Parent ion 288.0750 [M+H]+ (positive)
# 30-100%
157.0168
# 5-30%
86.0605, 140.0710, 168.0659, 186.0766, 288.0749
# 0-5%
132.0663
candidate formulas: C8H17NO8S (+0.8 ppm), C11H14ClN3O4 (+1.5 ppm), C12H10ClN7 (-3.1 ppm), C9H10F5N3O2 (-5.6 ppm), C9H18FNO4S2 (+5.6 ppm); 41 CHNOPSFCl formulas within 10 ppm
formula: C11H14ClN3O4
fragments: 186.0766 C8H12NO4+, 157.0168 C6H6ClN2O+, 140.0710 C7H10NO2+
smiles: C1(C(=O)O)COCCN1C(=O)CCn1cc(Cl)cn1
instrument: Bruker timsTOF Pro 2
collision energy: 20 eV
ccs: 162.0
